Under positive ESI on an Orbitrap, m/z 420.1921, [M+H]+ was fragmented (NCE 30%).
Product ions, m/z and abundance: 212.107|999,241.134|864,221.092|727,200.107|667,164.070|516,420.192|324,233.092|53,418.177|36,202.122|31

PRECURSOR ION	C24H26N3O4+
FRAGMENTS	241.134 C15H17N2O+; 221.092 C11H13N2O3+; 212.107 C14H14NO+
FORMULA	C24H25N3O4
GROUPS	amide, tertiary amine, benzene ring, pyridine
SMILES	Cc1cc(C)c2[nH]c3c(c(=O)c2c1)CN(CC(=O)Nc1ccc2c(c1)OCCO2)CC3
